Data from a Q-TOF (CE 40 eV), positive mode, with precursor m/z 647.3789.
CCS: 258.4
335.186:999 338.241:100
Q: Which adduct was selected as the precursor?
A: [2M+Na]+
Q: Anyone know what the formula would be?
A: C18H24N4O
